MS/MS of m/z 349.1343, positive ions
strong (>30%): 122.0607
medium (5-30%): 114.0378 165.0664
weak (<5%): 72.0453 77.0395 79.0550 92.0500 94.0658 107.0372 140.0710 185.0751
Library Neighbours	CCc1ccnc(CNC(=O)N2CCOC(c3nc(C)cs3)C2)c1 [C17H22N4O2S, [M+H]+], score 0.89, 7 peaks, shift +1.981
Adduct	[M+H]+
Formula	C16H20N4O3S
Fragments	165.0664 C8H9N2O2+, 122.0607 C7H8NO+, 114.0378 C5H8NS+
Name	N-[(6-methoxypyridin-2-yl)methyl]-2-(4-methyl-1,3-thiazol-2-yl)morpholine-4-carboxamide
Smiles	COc1cccc(CNC(=O)N2CCOC(c3nc(C)cs3)C2)n1
Instrument	Bruker timsTOF Pro 2
Collision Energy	40 eV
Ccs	175.6
